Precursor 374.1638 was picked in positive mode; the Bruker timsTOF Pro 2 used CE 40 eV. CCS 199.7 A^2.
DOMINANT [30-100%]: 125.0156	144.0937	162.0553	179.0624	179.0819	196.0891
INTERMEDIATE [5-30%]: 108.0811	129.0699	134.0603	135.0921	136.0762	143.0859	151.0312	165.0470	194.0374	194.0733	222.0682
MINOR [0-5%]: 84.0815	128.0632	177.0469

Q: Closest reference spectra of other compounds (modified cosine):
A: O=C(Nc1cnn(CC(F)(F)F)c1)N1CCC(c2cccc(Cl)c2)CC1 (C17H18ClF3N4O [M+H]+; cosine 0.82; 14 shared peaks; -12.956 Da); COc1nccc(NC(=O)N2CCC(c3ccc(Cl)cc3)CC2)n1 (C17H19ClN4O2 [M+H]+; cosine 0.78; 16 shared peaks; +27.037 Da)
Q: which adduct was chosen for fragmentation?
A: [M+H]+
Q: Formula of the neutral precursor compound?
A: C20H24ClN3O2
Q: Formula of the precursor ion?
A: C20H25ClN3O2+
Q: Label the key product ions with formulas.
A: 196.0891 C11H15ClN+, 179.0819 C9H11N2O2+, 179.0624 C11H12Cl+, 162.0553 C9H8NO2+, 125.0156 C7H6Cl+
Q: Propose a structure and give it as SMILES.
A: CCc1c(C(=O)N2CCC(c3ccc(Cl)cc3)CC2)[nH]c(C)c1C(N)=O
